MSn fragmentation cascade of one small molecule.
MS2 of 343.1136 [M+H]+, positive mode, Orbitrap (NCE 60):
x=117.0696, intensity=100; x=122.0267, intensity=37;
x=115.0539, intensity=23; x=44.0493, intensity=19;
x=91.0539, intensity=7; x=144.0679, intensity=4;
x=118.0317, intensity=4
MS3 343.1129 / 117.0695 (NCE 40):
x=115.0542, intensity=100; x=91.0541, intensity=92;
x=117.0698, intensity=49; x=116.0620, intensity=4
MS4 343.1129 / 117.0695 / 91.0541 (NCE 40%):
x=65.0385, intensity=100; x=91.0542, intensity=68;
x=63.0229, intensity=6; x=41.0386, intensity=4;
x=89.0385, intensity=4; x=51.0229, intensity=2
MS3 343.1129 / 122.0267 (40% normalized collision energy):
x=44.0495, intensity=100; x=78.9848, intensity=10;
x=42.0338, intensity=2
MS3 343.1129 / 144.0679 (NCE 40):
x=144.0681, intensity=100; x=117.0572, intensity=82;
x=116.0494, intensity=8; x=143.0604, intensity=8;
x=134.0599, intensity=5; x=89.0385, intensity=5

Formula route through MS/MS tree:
C15H23N2O3S2+, minus C6H14N2O3S2 gives C9H9+, minus C2H2 gives C7H7+
C15H23N2O3S2+, minus C12H15NOS gives C3H8NO2S+
Question: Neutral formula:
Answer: C15H22N2O3S2
Question: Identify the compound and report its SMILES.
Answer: CN(CC(=O)N1CCSC(c2ccccc2)CC1)S(C)(=O)=O
